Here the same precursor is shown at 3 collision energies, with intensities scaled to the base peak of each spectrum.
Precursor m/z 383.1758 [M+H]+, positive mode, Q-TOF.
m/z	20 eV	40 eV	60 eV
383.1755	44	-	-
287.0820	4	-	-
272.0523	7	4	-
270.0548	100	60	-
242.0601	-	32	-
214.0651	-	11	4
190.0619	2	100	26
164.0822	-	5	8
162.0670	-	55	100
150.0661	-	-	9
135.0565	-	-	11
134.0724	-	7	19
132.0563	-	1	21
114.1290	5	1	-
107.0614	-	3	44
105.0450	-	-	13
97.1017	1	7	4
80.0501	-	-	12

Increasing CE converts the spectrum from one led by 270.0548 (C10H12N3O4S+) to one led by 162.0670 (C8H8N3O+).
Fragments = 270.0548 C10H12N3O4S+; 190.0619 C9H8N3O2+; 162.0670 C8H8N3O+; 135.0565 C7H7N2O+; 134.0724 C7H8N3+; 132.0563 C7H6N3+; 107.0614 C6H7N2+; 105.0450 C6H5N2+
Formula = C17H26N4O4S
Name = 2-{7-methanesulfonyl-4-oxo-3H,4H,5H,6H,7H,8H-pyrido[3,4-d]pyrimidin-3-yl}-N-(2-methylcyclohexyl)acetamide
Smiles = CC1CCCCC1NC(=O)Cn1cnc2c(c1=O)CCN(S(C)(=O)=O)C2
